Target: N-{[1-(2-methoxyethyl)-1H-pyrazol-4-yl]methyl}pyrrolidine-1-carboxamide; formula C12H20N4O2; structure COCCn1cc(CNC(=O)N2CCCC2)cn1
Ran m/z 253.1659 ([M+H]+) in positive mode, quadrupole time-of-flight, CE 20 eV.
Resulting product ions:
[95.061]=0.057 = C5H7N2+
[98.060]=0.178 = C5H8NO+
[127.087]=1.000 = C6H11N2O+
[139.087]=0.295 = C7H11N2O+
[182.093]=0.137 = C8H12N3O2+
[253.167]=0.048 = C12H21N4O2+
CCS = 163.3
